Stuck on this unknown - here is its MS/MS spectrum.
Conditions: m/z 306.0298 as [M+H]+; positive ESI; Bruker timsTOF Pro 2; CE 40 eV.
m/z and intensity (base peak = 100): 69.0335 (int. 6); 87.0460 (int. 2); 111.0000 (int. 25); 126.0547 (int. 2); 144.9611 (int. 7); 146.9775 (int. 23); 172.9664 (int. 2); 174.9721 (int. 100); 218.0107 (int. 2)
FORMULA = C12H13Cl2NO4
SMILES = O=C(O)CC(C)NC(=O)COc1ccc(Cl)cc1Cl
NAME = 3-[2-(2,4-dichlorophenoxy)acetamido]butanoic acid
